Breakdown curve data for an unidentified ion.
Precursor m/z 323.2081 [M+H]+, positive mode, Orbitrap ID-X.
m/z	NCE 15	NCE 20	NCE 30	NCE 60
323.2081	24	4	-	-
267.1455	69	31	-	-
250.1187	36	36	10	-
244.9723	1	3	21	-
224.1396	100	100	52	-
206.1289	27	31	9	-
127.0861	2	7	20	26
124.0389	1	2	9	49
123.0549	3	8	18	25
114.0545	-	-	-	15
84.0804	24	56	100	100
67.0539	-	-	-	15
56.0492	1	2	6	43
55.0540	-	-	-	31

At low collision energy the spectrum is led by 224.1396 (C11H18N3O2+); at high energy, 84.0804 (C5H10N+) takes over.
- Which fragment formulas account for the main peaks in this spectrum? 267.1455 C12H19N4O3+; 250.1187 C12H16N3O3+; 224.1396 C11H18N3O2+; 206.1289 C11H16N3O+; 127.0861 C6H11N2O+; 124.0389 C6H6NO2+; 123.0549 C6H7N2O+; 84.0804 C5H10N+
- Give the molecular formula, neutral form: C16H26N4O3
- Report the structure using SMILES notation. Cc1cc(CC(=O)NC2CCN(C(=O)NC(C)(C)C)CC2)no1
